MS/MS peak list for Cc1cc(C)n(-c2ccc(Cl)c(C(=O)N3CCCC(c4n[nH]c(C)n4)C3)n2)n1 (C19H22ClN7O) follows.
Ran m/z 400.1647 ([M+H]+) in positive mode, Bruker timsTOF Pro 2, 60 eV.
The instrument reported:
171.080 | 100
170.072 | 15
206.049 | 5
156.056 | 3
143.061 | 2
CCS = 189.7
